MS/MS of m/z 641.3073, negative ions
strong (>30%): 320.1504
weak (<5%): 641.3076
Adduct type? [2M-H]-
Proposed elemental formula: C17H23NO5
Instrument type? Bruker timsTOF Pro 2
Collision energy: 20 eV
Collision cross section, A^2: 262.8
